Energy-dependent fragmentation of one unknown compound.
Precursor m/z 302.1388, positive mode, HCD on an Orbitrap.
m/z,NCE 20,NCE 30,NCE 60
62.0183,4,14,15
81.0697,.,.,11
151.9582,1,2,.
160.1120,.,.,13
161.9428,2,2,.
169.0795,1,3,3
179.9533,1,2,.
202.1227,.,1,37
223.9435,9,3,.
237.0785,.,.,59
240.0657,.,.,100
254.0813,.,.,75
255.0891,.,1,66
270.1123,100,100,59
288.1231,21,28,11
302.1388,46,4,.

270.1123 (C16H16NO3+) is most intense at low collision energy but is overtaken by 240.0657 (C14H10NO3+) at high collision energy.
Q: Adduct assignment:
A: [M+H]+
Q: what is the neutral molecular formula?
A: C17H19NO4
Q: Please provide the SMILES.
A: c1(C(=O)OC)c(O)cc(C(C)(C)C)n(-c2ccccc2)c1=O
